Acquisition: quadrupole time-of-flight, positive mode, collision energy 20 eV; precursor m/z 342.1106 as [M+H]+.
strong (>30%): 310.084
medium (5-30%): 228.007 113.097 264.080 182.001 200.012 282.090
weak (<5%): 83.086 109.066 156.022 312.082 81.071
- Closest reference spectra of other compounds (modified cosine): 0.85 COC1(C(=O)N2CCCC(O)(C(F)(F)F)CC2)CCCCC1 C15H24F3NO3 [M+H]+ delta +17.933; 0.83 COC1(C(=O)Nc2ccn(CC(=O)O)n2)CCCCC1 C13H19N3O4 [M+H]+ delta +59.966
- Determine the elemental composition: C16H20ClNO5
- The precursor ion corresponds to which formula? C16H21ClNO5+
- Connectivity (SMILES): COC1(C(=O)Nc2ccc(OCC(=O)O)c(Cl)c2)CCCCC1
- What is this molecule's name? 2-[2-chloro-4-(1-methoxycyclohexaneamido)phenoxy]acetic acid
